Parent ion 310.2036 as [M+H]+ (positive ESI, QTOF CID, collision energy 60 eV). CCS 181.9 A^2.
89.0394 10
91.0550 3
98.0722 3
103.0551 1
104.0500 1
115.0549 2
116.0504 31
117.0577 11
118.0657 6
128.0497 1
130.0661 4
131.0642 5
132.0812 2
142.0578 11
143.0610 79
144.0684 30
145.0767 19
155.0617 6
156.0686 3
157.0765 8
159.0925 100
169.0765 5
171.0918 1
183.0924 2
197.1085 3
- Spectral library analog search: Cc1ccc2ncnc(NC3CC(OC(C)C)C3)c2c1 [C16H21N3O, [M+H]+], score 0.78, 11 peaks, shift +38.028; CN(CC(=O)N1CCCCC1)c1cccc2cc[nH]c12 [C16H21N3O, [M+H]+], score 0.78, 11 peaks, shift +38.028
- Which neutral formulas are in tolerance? C15H32FNS2 (+1.0 ppm), C18H23N5 (+3.2 ppm), C14H28FNO5 (+3.8 ppm), C14H29ClFN3O (-6.5 ppm), C15H27N5S (-7.7 ppm); 14 CHNOPSFCl formulas within 10 ppm
- Based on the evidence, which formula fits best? C18H23N5
- Peak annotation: 159.0925 C10H11N2+; 145.0767 C9H9N2+; 144.0684 C9H8N2+; 143.0610 C9H7N2+; 116.0504 C8H6N+
- Proper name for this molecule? 4-{3-[(3,5-dimethyl-1H-1,2,4-triazol-1-yl)methyl]piperidin-1-yl}-3-methylbenzonitrile
- Propose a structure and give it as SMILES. C1CC(Cn2nc(C)nc2C)CN(c2ccc(C#N)cc2C)C1
